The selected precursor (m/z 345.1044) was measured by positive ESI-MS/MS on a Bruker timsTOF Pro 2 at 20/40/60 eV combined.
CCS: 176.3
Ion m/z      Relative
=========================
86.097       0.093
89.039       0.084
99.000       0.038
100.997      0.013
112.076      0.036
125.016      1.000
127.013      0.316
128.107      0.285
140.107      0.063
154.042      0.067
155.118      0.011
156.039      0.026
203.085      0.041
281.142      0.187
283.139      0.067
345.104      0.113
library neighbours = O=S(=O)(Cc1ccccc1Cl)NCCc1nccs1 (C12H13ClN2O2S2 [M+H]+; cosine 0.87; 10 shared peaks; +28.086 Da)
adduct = [M+H]+
candidate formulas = C15H21ClN2O3S (+2.9 ppm), C13H17FN4O4S (+4.9 ppm), C16H16N4O3S (+8.2 ppm), C26H13F (-8.7 ppm), C13H20ClF3N2OS (+10.0 ppm); 94 CHNOPSFCl formulas within 10 ppm
formula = C15H21ClN2O3S
fragments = 140.107 C8H14NO+, 128.107 C7H14NO+, 125.016 C7H6Cl+, 89.039 C7H5+, 86.097 C5H12N+
diagnostic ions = 125.016 = chlorobenzyl
smiles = O=C(CCNS(=O)(=O)Cc1ccccc1Cl)N1CCCCC1
